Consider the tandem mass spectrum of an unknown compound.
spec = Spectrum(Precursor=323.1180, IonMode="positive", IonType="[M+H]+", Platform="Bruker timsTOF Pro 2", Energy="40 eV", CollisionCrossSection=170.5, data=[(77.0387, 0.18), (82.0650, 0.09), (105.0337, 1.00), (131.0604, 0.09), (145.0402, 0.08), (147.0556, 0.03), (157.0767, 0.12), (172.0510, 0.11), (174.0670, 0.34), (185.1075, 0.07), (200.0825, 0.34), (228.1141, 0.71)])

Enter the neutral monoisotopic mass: 322.1100. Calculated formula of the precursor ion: C14H19N4O3S+. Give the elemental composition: C14H18N4O3S. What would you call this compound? N-[1-(5-phenyl-1,2,4-oxadiazol-3-yl)piperidin-3-yl]methanesulfonamide. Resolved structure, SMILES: CS(=O)(=O)NC1CCCN(c2noc(-c3ccccc3)n2)C1.
